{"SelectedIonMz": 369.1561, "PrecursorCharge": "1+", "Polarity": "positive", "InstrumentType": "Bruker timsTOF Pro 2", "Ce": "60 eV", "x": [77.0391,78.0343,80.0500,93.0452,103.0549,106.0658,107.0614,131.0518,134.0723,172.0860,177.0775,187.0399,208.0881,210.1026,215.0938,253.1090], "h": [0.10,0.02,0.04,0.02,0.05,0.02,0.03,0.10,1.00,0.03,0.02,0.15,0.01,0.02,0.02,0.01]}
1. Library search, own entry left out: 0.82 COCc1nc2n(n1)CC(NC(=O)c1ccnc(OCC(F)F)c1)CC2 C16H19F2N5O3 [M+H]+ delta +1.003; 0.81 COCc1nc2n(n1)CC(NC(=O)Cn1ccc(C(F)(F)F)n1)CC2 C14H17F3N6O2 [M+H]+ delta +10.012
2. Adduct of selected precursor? [M+H]+
3. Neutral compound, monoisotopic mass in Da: 368.1485
4. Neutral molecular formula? C19H20N4O4
5. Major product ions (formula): 187.0399 C11H7O3+, 134.0723 C7H8N3+, 131.0518 C9H7O+, 80.0500 C5H6N+, 77.0391 C6H5+
6. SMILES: COCc1nc2n(n1)CC(NC(=O)c1ccc(Oc3ccccc3)o1)CC2
